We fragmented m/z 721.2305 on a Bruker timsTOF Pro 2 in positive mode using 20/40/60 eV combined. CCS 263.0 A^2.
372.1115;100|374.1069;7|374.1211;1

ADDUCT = [2M+Na]+
NEUTRAL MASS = 349.1209
FORMULA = C15H19N5O3S
